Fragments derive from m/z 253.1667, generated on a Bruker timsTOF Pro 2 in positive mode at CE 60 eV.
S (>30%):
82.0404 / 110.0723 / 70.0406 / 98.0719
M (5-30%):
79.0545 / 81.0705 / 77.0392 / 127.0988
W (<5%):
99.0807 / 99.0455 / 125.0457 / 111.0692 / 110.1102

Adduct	[M+H]+
Precursor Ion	C12H21N4O2+
Formula	C12H20N4O2
Rdbe	5
Groups	amide
Smiles	C(=O)(NCc1ncnn1CC)C1CCCOC1C
